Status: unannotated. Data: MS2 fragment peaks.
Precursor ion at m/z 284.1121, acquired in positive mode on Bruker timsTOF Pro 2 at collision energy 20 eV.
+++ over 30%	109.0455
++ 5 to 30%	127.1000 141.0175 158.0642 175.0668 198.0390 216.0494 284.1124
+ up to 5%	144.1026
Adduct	[M+H]+
Formula	C14H18FNO2S
Smiles	C1CCCC1NC(=O)CS(=O)Cc1cccc(F)c1
